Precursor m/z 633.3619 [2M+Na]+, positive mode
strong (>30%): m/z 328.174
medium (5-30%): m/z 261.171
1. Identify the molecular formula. C15H23N5O2
2. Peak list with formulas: 328.174 C15H23N5NaO2+, 261.171 C14H21N4O+
3. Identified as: (2S,4S)-4-methoxy-1-[6-(piperidin-1-yl)pyrimidin-4-yl]pyrrolidine-2-carboxamide
4. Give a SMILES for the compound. COC1CC(C(N)=O)N(c2cc(N3CCCCC3)ncn2)C1
5. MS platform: Bruker timsTOF Pro 2
6. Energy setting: 60 eV
7. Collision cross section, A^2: 245.6
